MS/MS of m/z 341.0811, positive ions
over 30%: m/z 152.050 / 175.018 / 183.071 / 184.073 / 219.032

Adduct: [M+H]+
Formula: C17H13ClN4O2
Fragments: 219.032 C11H8ClN2O+; 152.050 C11H6N+
Smiles: COc1ccc(-c2ccc(NC(=O)c3ccnnc3)nc2)cc1Cl
Name: N-[5-(3-chloro-4-methoxyphenyl)pyridin-2-yl]pyridazine-4-carboxamide
Instrument: Bruker timsTOF Pro 2
Collision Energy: 60 eV
Ccs: 189.1
